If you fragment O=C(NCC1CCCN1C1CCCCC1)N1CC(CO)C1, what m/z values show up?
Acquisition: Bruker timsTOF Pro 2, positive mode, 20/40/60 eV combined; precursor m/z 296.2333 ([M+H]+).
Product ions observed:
296.234 100 C16H30N3O2+
209.165 99 C12H21N2O+
127.087 45 C6H11N2O+
84.081 26 C5H10N+
88.076 10 C4H10NO+
83.086 8 C6H11+
166.160 6 C11H20N+
82.065 3 C5H8N+
112.113 3 C7H14N+
114.055 2 C5H8NO2+
99.092 2 C5H11N2+
Collision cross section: 173.1
